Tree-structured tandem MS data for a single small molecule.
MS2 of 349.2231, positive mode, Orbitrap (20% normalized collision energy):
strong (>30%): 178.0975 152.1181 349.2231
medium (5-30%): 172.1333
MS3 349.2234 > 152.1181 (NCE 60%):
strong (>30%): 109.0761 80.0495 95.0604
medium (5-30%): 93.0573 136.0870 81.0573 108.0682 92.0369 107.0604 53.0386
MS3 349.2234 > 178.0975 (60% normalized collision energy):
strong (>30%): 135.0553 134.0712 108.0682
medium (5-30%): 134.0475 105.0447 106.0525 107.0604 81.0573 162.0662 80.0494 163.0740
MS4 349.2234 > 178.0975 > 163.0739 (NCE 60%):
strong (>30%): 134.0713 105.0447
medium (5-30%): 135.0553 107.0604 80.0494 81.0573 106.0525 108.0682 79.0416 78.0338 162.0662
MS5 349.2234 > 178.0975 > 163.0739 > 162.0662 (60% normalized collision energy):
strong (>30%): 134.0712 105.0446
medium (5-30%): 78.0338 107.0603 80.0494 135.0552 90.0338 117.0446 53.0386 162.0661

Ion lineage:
C18H29N4O3+ -(C10H15NO3)-> C8H14N3+
C18H29N4O3+ -(C9H17NO2)-> C9H12N3O+ -(CH3)-> C8H9N3O+ -(H)-> C8H8N3O+
- Adduct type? [M+H]+
- Suggest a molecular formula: C18H28N4O3
- Give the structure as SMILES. Cc1ccc(NC(=O)NC(C)C2CC(C(=O)O)C2(C)C)c(N(C)C)n1
